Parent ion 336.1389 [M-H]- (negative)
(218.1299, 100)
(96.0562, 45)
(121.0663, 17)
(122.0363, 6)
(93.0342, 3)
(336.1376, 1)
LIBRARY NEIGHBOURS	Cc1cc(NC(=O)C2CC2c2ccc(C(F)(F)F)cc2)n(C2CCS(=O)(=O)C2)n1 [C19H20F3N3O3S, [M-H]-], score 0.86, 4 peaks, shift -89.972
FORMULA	C16H23N3O3S
FRAGMENTS	218.1299 C12H16N3O-; 122.0363 C5H4N3O-; 121.0663 C8H9O-; 96.0562 C4H6N3-
SMILES	Cc1cc(NC(=O)CC2=CCCCC2)n(C2CCS(=O)(=O)C2)n1
INSTRUMENT	Bruker timsTOF Pro 2
COLLISION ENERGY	stepped 20/40/60 eV
CCS	193.7
